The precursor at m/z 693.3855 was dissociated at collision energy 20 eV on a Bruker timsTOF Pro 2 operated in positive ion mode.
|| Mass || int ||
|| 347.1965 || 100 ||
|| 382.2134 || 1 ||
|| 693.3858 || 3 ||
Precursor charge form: [2M+H]+. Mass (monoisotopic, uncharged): 346.1893. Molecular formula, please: C19H26N2O4.
